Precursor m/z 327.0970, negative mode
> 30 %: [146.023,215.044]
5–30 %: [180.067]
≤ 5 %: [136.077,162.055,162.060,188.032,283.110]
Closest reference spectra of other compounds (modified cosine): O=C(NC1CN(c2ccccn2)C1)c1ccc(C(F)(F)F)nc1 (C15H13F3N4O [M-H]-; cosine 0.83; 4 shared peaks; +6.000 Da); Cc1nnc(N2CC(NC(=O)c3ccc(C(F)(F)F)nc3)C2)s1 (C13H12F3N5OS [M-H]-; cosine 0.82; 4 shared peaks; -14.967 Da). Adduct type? [M-H]-. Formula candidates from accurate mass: C12H25ClN2O2S2 (-1.0 ppm), C15H15F3N2O3 (+2.4 ppm), C14H26Cl2O2S (+3.7 ppm), C10H13F5N6O (-8.6 ppm), C10H14ClFN10 (-10.0 ppm); 72 CHNOPSFCl formulas within 10 ppm. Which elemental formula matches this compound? C15H15F3N2O3. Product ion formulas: 215.044 C9H6F3N2O-, 180.067 C9H10NO3-, 146.023 C6H3F3N-. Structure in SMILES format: c1c(C(F)(F)F)ccnc1C(=O)NC1CC2CC(C(=O)O)CC21. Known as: rac-(1R,5R,6S)-6-[4-(trifluoromethyl)pyridine-2-amido]bicyclo[3.2.0]heptane-3-carboxylic acid. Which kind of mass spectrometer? Bruker timsTOF Pro 2. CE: 40 eV. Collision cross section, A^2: 183.4.
